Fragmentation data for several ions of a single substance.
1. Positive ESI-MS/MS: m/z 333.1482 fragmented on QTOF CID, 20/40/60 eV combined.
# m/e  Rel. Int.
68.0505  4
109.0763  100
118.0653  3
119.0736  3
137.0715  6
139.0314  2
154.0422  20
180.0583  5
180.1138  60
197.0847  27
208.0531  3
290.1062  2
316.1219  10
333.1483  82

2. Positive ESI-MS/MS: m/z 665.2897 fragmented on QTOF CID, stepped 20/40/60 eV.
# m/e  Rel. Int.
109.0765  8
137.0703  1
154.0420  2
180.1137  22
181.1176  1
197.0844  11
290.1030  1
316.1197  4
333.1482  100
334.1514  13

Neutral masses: 332.1409 from 333.1482 as [M+H]+, 332.1412 from 665.2897 as [2M+H]+.
FORMULA: C17H21ClN4O
FRAGMENTS: from the [2M+H]+ precursor, 333.1482 C17H22ClN4O+; 197.0844 C10H14ClN2+; 180.1137 C9H14N3O+; 109.0765 C6H9N2+
SMILES: Cc1n[nH]c(C)c1CC(=O)N1CCNC(c2ccccc2Cl)C1
NAME: 1-[3-(2-chlorophenyl)piperazin-1-yl]-2-(3,5-dimethyl-1H-pyrazol-4-yl)ethan-1-one
